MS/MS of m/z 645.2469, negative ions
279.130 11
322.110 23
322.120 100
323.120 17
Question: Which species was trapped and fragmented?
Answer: [2M-H]-
Question: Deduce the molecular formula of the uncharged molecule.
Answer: C18H17N3O3
Question: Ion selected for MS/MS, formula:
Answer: C36H33N6O6-
Question: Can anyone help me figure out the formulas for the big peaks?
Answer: 322.120 C18H16N3O3-
Question: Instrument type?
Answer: Bruker timsTOF Pro 2
Question: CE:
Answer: 20 eV
Question: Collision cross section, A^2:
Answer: 251.4
